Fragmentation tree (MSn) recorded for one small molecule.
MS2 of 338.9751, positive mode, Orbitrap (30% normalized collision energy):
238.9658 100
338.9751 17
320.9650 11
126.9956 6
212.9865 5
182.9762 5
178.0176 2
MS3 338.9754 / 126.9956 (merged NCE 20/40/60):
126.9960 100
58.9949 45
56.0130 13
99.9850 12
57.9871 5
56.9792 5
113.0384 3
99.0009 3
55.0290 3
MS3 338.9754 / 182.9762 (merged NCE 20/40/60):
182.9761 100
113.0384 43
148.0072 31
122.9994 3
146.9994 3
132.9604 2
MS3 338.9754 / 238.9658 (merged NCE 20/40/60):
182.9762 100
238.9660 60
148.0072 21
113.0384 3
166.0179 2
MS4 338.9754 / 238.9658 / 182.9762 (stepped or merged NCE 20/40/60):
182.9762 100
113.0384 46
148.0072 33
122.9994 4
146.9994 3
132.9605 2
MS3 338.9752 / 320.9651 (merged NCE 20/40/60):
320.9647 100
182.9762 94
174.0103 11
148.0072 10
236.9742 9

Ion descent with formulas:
C14H9Cl2N2O2S+, minus C10H6Cl2O gives C4H3N2OS+
C14H9Cl2N2O2S+, minus C5H4N2O2S gives C9H5Cl2+
C14H9Cl2N2O2S+, minus C3H4N2S gives C11H5Cl2O2+, minus C2O2 gives C9H5Cl2+
C14H9Cl2N2O2S+, minus H2O gives C14H7Cl2N2OS+
Question: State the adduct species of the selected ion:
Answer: [M+H]+
Question: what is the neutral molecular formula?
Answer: C14H8Cl2N2O2S
Question: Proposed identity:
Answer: 5-(2,4-dichlorophenyl)-N-(1,3-thiazol-2-yl)furan-2-carboxamide
Question: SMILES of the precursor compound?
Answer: c1cc(-c2ccc(Cl)cc2Cl)oc1C(=O)Nc1nccs1
